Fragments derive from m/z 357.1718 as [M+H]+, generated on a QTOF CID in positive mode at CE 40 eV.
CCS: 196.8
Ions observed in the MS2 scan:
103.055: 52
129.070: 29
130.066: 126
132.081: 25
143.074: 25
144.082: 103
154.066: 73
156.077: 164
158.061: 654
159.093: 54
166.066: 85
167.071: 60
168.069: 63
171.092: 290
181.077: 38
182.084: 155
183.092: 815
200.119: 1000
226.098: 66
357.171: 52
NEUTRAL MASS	356.1637
PRECURSOR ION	C22H21N4O+
FRAGMENTS	200.119 C12H14N3+; 183.092 C12H11N2+; 182.084 C12H10N2+; 171.092 C11H11N2+; 166.066 C12H8N+; 158.061 C10H8NO+; 154.066 C11H8N+; 130.066 C9H8N+
FORMULA	C22H20N4O
GROUPS	amide, benzene ring, indole, pyrazole
SMILES	c1c(C)ccc2cc(C(=O)N3CCc4c(cnn4-c4ccccc4)C3)[nH]c12
